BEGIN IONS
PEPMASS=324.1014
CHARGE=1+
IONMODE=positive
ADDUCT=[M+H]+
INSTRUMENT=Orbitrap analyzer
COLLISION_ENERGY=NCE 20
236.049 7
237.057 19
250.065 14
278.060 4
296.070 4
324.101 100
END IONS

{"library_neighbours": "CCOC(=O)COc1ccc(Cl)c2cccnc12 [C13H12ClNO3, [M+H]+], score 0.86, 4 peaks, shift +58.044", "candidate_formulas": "C14H17N3O4S (+0.5 ppm), C14H15ClFN5O (-2.5 ppm), C6H17Cl2F2N9 (-3.3 ppm), C15H18FN3S2 (+4.7 ppm), C12H22NO5PS (-4.7 ppm); 35 CHNOPSFCl formulas within 5 ppm", "formula": "C14H17N3O4S", "fragments": "296.070 C12H14N3O4S+, 278.060 C12H12N3O3S+, 250.065 C11H12N3O2S+, 236.049 C10H10N3O2S+", "smiles": "CCOC(=O)CSc1c(C)cnc2c1c(=O)n(C)c(=O)n2C"}
